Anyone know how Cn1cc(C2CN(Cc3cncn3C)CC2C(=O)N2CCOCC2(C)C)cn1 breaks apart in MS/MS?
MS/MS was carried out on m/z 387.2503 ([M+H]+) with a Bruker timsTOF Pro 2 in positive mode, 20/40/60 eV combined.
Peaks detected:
387.251 42 C20H31N6O2+
305.198 8 C16H25N4O2+
162.103 4 C9H12N3+
97.076 5 C5H9N2+
95.061 100 C5H7N2+
83.061 2 C4H7N2+
CCS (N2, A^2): 200.3
